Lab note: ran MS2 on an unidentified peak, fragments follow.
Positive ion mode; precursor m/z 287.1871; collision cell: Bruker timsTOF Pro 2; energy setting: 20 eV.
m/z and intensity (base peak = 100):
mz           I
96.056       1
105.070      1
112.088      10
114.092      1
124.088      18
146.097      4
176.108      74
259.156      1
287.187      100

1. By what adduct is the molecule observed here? [M+H]+
2. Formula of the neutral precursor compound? C16H22N4O
3. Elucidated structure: CCn1nnc(C)c1CN1CCOC(c2ccccc2)C1
4. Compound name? 4-[(1-ethyl-4-methyl-1H-1,2,3-triazol-5-yl)methyl]-2-phenylmorpholine
